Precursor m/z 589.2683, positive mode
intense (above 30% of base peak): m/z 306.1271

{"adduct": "[2M+Na]+", "formula": "C15H19F2NO2", "precursor_ion": "C30H38F4N2NaO4+", "instrument": "Bruker timsTOF Pro 2", "collision_energy": "40 eV", "ccs": "240.4"}
